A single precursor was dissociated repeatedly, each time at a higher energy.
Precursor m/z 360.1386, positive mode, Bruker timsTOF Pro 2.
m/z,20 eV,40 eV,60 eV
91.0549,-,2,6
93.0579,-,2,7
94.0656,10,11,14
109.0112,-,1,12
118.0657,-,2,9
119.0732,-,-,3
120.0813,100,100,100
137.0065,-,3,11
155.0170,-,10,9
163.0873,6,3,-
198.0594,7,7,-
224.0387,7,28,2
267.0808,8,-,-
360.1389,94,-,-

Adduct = [M+H]+
Fragments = 224.0387 C10H10NO3S+; 137.0065 C7H5OS+; 120.0813 C8H10N+; 109.0112 C6H5S+; 94.0656 C6H8N+
Formula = C18H21N3O3S
Smiles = CC(Cc1ccncc1)NC(=O)N1CCS(=O)(=O)c2ccccc2C1
